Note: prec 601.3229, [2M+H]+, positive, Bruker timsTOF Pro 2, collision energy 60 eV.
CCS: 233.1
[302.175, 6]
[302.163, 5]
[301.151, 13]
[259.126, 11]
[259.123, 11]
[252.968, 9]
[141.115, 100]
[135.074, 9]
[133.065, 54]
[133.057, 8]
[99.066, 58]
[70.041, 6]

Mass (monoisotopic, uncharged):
300.1586
Candidate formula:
C16H20N4O2
What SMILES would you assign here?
CC(C)n1cnnc1CNC(=O)C1CCOc2ccccc21
